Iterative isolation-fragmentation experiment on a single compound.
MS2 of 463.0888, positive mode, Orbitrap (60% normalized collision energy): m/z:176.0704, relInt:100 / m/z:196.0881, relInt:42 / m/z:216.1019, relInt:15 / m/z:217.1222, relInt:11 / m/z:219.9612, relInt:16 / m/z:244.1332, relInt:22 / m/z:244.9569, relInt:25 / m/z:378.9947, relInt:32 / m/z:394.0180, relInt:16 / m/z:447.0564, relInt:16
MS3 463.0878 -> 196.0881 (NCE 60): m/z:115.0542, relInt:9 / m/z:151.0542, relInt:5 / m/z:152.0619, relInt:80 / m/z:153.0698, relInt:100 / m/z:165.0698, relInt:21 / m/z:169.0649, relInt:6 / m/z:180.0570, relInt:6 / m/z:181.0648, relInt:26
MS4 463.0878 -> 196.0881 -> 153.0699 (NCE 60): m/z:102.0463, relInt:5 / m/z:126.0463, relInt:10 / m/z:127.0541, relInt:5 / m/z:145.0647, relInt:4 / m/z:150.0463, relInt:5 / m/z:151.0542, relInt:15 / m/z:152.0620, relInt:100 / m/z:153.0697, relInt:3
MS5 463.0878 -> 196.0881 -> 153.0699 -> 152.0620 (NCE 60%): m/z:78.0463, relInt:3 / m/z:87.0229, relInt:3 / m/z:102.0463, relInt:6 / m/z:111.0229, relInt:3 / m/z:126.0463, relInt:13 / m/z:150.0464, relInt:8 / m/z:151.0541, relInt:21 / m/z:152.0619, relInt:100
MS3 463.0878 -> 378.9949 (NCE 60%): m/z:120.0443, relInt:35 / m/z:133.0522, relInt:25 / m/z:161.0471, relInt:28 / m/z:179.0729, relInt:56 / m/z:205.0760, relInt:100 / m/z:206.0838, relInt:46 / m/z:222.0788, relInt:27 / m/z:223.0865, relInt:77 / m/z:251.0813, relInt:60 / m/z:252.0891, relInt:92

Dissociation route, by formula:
C21H24IN2O2+ -(C7H12IN2O)-> C14H12O+ -(C2H3O)-> C12H9+ -(H)-> C12H8+
C21H24IN2O2+ -(C6H12)-> C15H12IN2O2+
adduct	[M+H]+
formula	C21H23IN2O2
smiles	COc1cc2c(cc1OC)C(Nc1ccc(I)cc1)=NC1(CCCC1)C2
